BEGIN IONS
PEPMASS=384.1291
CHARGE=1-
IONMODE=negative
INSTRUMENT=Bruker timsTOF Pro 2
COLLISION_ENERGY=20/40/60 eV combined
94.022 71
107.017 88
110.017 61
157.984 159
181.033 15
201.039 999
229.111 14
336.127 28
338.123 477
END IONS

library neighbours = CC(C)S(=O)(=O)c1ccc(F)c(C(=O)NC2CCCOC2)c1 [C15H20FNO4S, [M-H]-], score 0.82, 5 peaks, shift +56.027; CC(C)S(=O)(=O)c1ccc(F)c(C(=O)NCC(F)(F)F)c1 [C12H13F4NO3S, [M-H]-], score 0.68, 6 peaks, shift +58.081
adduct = [M+HCOO]-
neutral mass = 339.1304
formula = C17H22FNO3S
rdbe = 7
smiles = CC(C)S(=O)(=O)c1ccc(F)c(C(=O)NCC2CC=CCC2)c1
